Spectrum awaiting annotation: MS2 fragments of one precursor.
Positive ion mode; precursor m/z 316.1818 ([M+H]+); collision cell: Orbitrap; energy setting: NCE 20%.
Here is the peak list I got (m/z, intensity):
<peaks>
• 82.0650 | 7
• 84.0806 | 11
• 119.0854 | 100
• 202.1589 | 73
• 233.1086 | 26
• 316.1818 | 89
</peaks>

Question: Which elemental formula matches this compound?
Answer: C18H22FN3O
Question: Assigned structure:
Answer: N1(Cc2cc(C)ccc2C)CCC(Oc2ncc(F)cn2)CC1
